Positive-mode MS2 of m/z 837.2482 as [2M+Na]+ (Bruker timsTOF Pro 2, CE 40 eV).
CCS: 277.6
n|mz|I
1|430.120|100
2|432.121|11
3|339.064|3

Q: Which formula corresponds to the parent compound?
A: C22H21N3O3S
